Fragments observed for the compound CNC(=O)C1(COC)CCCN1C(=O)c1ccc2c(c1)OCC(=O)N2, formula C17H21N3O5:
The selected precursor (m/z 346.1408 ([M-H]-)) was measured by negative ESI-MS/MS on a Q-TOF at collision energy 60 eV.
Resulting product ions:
{256.074, 9}(C13H10N3O3-) {229.098, 24}(C13H13N2O2-) {228.078, 64}(C12H10N3O2-) {227.081, 6}(C13H11N2O2-) {226.063, 15}(C12H8N3O2-) {215.082, 7}(C12H11N2O2-) {201.066, 5}(C11H9N2O2-) {187.050, 10}(C10H7N2O2-) {173.036, 19}(C9H5N2O2-) {159.056, 13}(C9H7N2O-) {157.039, 5}(C9H5N2O-) {148.040, 4}(C8H6NO2-) {147.033, 100}(C8H5NO2-) {145.041, 32}(C8H5N2O-) {143.024, 10}(C8H3N2O-) {120.046, 15}(C7H6NO-) {119.037, 56}(C7H5NO-) {118.030, 18}(C7H4NO-) {117.022, 13}(C7H3NO-) {82.066, 3}(C5H8N-)
CCS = 189.2
